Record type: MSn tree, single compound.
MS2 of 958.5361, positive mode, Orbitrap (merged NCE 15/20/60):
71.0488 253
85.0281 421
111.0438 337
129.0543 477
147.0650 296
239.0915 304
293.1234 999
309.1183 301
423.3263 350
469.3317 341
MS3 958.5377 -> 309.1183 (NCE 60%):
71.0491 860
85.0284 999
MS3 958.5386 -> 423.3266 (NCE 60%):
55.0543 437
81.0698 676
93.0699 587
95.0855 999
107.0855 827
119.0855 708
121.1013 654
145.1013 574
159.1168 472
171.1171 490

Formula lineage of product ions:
C48H80NO18+ -(C36H59NO9)-> C12H21O9+
C48H80NO18+ -(C19H37NO16)-> C29H43O2+
Precursor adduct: [M+NH4]+. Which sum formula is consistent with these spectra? C48H76O18. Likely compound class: Terpene glycosides. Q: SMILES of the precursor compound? CC1CCC2(C(=O)O)CCC3(C(=O)O)C(=CCC4C5(C)CCC(OC6OC(CO)C(O)C(OC7OC(C)C(OC8OC(C)C(O)C(O)C8O)C(O)C7O)C6O)C(C)(C)C5CCC43C)C2C1C.
